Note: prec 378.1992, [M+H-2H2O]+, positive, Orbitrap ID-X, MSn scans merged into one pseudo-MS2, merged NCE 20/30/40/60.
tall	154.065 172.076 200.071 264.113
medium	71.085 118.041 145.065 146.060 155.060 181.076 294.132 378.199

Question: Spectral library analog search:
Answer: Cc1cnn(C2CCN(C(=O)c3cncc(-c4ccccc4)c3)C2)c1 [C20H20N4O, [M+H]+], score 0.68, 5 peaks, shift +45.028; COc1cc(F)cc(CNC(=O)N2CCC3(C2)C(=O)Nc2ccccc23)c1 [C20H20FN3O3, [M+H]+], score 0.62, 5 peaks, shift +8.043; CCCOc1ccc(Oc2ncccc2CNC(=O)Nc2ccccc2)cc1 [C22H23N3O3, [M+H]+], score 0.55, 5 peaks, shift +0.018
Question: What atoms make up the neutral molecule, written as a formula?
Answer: C21H28BN3O5
Question: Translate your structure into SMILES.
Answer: CC(C)CC(NC(=O)C(NC(=O)c1cccc(-c2ccccc2)n1)C(C)O)B(O)O
Question: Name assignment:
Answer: Delanzomib
